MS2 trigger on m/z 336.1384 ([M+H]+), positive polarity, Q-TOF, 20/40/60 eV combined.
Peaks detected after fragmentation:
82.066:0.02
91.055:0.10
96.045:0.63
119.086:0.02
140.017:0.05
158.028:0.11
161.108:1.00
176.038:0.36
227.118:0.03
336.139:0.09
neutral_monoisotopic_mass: 335.1304
Formula, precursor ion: C16H22N3O3S+
Give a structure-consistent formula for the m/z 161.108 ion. C10H13N2+
Provide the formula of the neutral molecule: C16H21N3O3S
Functional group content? sulfone; secondary amine; benzene ring
Annotated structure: CC(C)c1ccc(-c2noc(CC3CNCCS3(=O)=O)n2)cc1
